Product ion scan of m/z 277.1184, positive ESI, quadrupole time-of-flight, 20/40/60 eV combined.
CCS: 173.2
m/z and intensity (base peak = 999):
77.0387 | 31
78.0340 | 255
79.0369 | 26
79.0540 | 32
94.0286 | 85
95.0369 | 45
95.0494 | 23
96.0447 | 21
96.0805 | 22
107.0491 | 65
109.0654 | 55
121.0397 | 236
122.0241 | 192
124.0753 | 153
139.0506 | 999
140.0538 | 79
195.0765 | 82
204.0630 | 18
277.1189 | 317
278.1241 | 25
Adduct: [M+H]+
Neutral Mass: 276.1110
Formula: C14H16N2O4
Rdbe: 8
Smiles: C(COC)(NC(=O)c1ccc(O)nc1)c1ccc(C)o1
